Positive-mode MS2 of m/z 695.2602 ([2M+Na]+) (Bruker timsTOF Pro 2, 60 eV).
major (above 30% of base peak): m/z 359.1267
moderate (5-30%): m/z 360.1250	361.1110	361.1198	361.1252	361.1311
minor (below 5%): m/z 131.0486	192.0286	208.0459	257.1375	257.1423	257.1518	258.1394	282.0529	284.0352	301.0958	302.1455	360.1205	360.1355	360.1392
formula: C16H21ClN4O2
precursor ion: C32H42Cl2N8NaO4+
smiles: C1CN(CCN2CCNC2=O)CCN1C(=O)c1ccccc1Cl
